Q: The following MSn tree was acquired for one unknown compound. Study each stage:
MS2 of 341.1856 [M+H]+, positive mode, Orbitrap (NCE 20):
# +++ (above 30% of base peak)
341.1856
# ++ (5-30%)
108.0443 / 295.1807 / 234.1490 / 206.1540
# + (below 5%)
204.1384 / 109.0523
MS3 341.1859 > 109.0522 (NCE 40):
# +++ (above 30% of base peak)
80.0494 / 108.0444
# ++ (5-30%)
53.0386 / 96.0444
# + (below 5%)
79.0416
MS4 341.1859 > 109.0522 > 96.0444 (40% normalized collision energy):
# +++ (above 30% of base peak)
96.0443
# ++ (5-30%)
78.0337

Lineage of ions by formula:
C20H25N2O3+ -(C14H18NO2)-> C6H7NO+ -(CH)-> C5H6NO+
Q: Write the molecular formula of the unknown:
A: C20H24N2O3
Q: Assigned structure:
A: COc1ccc(CC2CCN(C(=O)C(O)c3cccnc3)CC2)cc1
